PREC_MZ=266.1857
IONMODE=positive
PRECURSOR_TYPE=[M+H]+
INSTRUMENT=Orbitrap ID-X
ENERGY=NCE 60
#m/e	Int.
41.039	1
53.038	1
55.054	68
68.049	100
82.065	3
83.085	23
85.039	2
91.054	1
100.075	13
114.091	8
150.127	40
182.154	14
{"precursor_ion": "C14H24N3O2+", "fragments": "182.154 C11H20NO+; 150.127 C10H16N+; 83.085 C6H11+; 68.049 C4H6N+; 55.054 C4H7+", "formula": "C14H23N3O2", "rdbe": "5", "groups": "methoxy; tertiary amine; pyrrolidine", "smiles": "COC1CC(c2nnc(C)o2)N(CC2CCCC2)C1"}
